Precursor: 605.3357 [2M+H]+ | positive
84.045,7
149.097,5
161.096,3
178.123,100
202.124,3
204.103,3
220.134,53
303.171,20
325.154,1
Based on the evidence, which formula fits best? C17H22N2O3. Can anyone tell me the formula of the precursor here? C34H45N4O6+. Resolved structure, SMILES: COc1cccc2c1CCN(C(=O)CC1CCC(=O)N1)CC2. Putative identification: 5-[2-(6-methoxy-2,3,4,5-tetrahydro-1H-3-benzazepin-3-yl)-2-oxoethyl]pyrrolidin-2-one. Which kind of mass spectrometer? Bruker timsTOF Pro 2. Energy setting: 60 eV. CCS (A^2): 234.8.
